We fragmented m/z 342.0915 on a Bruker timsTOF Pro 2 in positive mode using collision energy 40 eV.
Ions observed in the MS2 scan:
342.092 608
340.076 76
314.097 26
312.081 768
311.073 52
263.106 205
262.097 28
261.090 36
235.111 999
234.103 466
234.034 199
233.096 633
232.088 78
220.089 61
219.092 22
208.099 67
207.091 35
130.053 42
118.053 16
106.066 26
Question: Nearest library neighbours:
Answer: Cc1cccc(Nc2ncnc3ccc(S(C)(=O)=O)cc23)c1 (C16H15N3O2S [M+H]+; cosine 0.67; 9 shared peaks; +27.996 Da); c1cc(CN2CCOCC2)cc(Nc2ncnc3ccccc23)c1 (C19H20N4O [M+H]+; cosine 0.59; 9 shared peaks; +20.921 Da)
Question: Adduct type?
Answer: [M+H]+
Question: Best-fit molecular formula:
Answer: C17H15N3O3S
Question: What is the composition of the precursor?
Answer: C17H16N3O3S+
Question: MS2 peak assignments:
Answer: 312.081 C16H14N3O2S+; 263.106 C16H13N3O+; 234.103 C15H12N3+
Question: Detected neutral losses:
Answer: CH2O (formaldehyde) to 312.081
Question: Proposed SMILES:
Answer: CS(=O)(=O)c1ccc2ncnc(Nc3ccc4c(c3)COC4)c2c1
